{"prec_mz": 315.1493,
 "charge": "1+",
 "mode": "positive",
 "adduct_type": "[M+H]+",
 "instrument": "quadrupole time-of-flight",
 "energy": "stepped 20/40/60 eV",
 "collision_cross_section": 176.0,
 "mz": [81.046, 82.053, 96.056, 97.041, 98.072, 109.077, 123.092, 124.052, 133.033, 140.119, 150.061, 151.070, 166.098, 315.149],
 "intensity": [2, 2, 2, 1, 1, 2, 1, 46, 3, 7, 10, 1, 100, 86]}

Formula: C13H22N4O3S
Precursor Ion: C13H23N4O3S+
Smiles: CC(C)c1nn(C)cc1NC(=O)NC1(C)CCS(=O)(=O)C1
